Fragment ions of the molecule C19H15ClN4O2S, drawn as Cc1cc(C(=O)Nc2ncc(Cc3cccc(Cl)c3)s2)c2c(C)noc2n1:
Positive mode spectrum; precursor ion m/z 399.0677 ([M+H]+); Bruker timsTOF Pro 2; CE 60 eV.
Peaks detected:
strong (>30%): 78.034 106.029 125.016 147.056
medium (5-30%): 134.019 147.027 149.016 180.987
